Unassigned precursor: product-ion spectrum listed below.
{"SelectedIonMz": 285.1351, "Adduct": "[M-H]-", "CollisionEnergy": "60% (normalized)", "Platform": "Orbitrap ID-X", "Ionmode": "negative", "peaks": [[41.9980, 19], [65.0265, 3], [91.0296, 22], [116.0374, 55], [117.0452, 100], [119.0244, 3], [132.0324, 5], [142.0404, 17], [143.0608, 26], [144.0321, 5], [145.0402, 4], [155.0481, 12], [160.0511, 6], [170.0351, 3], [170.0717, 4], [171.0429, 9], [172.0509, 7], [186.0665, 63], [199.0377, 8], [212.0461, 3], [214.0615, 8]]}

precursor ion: C15H17N4O2-
fragments: 186.0665 C10H8N3O-; 117.0452 C7H5N2-; 116.0374 C7H4N2-; 91.0296 C5H3N2-; 41.9980 CNO-
diagnostic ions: 41.9980 = cyanate
formula: C15H18N4O2
groups: amide; benzene ring; pyrrolidine; pyrazole
smiles: CC(NC(=O)c1ccc2cn[nH]c2c1)C(=O)N1CCCC1
